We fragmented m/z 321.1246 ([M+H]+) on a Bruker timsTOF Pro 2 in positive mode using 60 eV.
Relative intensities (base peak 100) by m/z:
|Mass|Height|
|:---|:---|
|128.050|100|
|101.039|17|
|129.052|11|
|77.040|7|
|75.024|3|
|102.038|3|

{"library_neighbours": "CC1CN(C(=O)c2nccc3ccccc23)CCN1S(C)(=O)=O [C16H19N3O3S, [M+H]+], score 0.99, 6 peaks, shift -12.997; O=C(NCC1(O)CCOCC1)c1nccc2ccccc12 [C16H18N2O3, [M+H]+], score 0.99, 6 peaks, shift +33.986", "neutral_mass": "320.1161", "candidate_formulas": "C16H23ClF2S (-1.2 ppm), C19H16N2O3 (+3.8 ppm), C14H17ClN6O (+6.5 ppm); 58 CHNOPSFCl formulas within 10 ppm", "formula": "C19H16N2O3", "fragments": "128.050 C9H6N+, 101.039 C8H5+, 77.040 C6H5+", "diagnostic_ions": "77.040 = phenyl", "smiles": "c1cc(CCC(=O)O)ccc1NC(=O)c1nccc2ccccc12"}
